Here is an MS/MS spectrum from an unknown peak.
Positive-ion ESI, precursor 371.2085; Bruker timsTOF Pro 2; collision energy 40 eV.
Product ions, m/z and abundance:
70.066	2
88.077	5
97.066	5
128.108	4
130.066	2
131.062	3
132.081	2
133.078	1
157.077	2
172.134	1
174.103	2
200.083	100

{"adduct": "[M+H]+", "neutral_mass": "370.2005", "precursor_ion": "C20H27N4O3+", "fragments": "200.083 C11H10N3O+, 128.108 C7H14NO+, 97.066 C6H9O+, 88.077 C4H10NO+", "formula": "C20H26N4O3", "rdbe": "10", "groups": "urea; benzene ring; morpholine; pyrazole", "smiles": "Cc1cc(NC(=O)N2CC(C)OC3(CCOC3C)C2)nn1-c1ccccc1"}
